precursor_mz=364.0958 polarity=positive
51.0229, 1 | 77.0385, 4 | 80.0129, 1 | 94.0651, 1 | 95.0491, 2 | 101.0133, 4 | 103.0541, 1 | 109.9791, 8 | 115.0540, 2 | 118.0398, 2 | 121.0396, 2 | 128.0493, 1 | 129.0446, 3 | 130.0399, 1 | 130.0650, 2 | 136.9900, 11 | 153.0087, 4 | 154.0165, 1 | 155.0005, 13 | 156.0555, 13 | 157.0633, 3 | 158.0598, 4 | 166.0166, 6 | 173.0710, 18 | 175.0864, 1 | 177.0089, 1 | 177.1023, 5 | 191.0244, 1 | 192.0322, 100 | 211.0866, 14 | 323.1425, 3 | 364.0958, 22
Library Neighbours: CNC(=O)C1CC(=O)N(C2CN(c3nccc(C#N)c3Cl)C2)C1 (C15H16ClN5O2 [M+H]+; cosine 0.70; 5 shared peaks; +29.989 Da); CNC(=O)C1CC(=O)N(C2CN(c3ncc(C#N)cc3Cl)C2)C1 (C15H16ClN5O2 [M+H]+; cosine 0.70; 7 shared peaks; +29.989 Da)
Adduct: [M+H]+
Formula: C19H14ClN5O
Groups: nitrile, benzene ring, pyridine, aryl chloride
Smiles: N#Cc1cnc(N2CC(n3nc(-c4ccccc4)ccc3=O)C2)c(Cl)c1
Instrument: Orbitrap ID-X, MSn scans merged into one pseudo-MS2
Collision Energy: stepped or merged NCE 20/30/40/60
